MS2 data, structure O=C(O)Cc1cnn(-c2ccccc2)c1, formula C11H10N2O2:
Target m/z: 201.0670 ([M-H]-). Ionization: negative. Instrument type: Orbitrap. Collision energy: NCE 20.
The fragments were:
  128.0508 = 550
  130.0665 = 999
  157.0776 = 386
